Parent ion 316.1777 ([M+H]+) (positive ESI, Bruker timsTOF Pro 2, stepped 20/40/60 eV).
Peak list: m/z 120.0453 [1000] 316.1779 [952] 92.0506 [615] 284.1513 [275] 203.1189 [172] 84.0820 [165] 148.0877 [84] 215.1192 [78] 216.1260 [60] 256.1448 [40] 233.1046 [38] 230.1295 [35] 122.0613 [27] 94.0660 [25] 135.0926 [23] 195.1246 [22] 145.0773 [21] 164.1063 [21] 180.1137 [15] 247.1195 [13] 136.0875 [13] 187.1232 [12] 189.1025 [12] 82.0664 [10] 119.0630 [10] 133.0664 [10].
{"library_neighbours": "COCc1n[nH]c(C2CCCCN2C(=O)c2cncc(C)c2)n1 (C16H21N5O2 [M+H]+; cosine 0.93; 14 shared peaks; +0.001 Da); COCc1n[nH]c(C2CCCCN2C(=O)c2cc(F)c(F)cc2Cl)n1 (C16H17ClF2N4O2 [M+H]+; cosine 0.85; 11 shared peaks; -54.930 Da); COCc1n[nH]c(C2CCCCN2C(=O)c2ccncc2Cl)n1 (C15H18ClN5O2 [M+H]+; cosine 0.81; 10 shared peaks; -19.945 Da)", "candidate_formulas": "C16H21N5O2 (+2.9 ppm), C12H27ClFN3O3 (-6.6 ppm), C11H19F2N9 (-8.6 ppm), C21H21N3 (-9.9 ppm); 24 CHNOPSFCl formulas within 10 ppm", "formula": "C16H21N5O2", "fragments": "284.1513 C15H18N5O+, 203.1189 C12H15N2O+, 120.0453 C7H6NO+, 92.0506 C6H6N+, 84.0820 C5H10N+", "neutral_losses": "CH4O (methanol) to 284.1513", "diagnostic_ions": "84.0820 = tetrahydropyridinium (piperidine type)", "smiles": "COCc1n[nH]c(C2CCCCN2C(=O)c2ccc(C)nc2)n1"}
